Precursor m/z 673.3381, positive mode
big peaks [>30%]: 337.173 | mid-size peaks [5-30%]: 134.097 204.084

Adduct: [2M+H]+
Empirical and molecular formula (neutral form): C18H22F2N2O2
Formula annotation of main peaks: 337.173 C18H23F2N2O2+
IHD? 8
Can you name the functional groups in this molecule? amide, lactam, benzene ring
Which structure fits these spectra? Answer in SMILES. CCc1ccccc1N1CC(C(=O)N2CC(CC(F)F)C2)CC1=O
Instrument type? Bruker timsTOF Pro 2
CE: 40 eV
CCS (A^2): 257.7
